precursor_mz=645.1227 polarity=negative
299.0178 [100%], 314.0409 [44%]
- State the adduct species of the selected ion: [M+Cl]-
- What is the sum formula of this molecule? C27H30O16
- Structural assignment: COc1cc(O)c2c(=O)c(OC3OC(CO)C(O)C(O)C3OC3OCC(O)C(O)C3O)c(-c3ccc(O)c(O)c3)oc2c1
- Instrument: Orbitrap ID-X
- Energy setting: stepped or merged NCE 20/30/60
